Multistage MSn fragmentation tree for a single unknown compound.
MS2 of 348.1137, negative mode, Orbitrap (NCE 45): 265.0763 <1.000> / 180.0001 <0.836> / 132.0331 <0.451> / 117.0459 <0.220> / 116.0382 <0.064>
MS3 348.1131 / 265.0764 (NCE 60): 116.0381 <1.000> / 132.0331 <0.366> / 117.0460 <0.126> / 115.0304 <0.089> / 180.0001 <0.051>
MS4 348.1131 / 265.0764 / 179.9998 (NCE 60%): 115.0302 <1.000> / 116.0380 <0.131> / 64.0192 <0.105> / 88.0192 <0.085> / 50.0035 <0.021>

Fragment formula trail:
C15H18N5O3S-, minus C4H5NO gives C11H13N4O2S-, minus C4H9N2 gives C7H4N2O2S-
Question: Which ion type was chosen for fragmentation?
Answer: [M-H]-
Question: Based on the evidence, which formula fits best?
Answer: C15H19N5O3S
Question: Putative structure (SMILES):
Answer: C=CCNC(=O)N1CCN(S(=O)(=O)c2c[nH]c3ncccc23)CC1
